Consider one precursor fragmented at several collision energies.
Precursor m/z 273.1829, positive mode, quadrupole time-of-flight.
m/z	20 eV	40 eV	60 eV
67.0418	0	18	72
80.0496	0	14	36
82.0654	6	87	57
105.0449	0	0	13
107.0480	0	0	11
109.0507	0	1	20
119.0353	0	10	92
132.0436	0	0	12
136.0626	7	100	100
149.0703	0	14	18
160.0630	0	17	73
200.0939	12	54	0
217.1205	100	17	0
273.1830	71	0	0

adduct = [M+H]+
fragments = 217.1205 C10H13N6+; 200.0939 C10H10N5+; 160.0630 C7H6N5+; 149.0703 C6H7N5+; 132.0436 C6H4N4+; 119.0353 C5H3N4+; 82.0654 C5H8N+; 80.0496 C5H6N+
formula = C14H20N6
smiles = CC(C)(C)n1ncc2c(N3CC4CC4(N)C3)ncnc21
